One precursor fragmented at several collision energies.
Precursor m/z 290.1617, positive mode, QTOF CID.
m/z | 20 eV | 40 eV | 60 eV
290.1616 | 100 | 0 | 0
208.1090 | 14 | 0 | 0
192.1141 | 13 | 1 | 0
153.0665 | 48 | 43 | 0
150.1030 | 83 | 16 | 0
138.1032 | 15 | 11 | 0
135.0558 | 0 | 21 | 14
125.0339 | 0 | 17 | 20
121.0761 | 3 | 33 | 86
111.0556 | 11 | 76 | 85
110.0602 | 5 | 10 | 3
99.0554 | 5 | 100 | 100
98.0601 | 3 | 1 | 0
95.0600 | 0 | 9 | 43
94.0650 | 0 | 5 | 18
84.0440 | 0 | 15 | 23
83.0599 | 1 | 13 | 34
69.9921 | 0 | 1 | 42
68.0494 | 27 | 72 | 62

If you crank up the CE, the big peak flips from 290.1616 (C14H20N5O2+) to 99.0554 (C4H7N2O+).
Which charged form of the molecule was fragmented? [M+H]+
Product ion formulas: 208.1090 C10H14N3O2+; 192.1141 C10H14N3O+; 153.0665 C7H9N2O2+; 150.1030 C8H12N3+; 138.1032 C7H12N3+; 135.0558 C7H7N2O+; 125.0339 C5H5N2O2+; 121.0761 C7H9N2+
Top-ranked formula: C14H19N5O2
Top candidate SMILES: O=C(CCN1CC(n2cc(C)cn2)C1)Nc1cc(C)on1
